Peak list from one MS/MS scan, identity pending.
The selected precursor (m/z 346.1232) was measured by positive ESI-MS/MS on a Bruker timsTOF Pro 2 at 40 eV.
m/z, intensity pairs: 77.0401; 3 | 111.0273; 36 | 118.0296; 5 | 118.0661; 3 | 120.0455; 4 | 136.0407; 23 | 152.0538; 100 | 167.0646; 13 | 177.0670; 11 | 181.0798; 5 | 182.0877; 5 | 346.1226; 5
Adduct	[M+H]+
Neutral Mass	345.1147
Precursor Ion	C17H20N3O3S+
Fragments	182.0877 C9H14N2S+; 181.0798 C9H13N2S+; 177.0670 C9H9N2O2+; 167.0646 C8H11N2S+; 152.0538 C8H10NS+; 136.0407 C7H6NO2+; 118.0296 C7H4NO+; 111.0273 C6H7S+
Formula	C17H19N3O3S
Rdbe	10
Groups	carboxylic acid, amide, pyridine, thiazole
Smiles	Cc1nc2c(s1)C(N(C)C(=O)c1ccc(C(=O)O)c(C)n1)CCC2
Name	2-methyl-6-[methyl(2-methyl-4,5,6,7-tetrahydro-1,3-benzothiazol-7-yl)carbamoyl]pyridine-3-carboxylic acid
